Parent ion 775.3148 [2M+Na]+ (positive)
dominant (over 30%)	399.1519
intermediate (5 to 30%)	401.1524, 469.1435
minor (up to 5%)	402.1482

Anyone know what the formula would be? C20H25FN2O2S. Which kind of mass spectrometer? Bruker timsTOF Pro 2. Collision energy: 20 eV. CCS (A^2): 276.0.
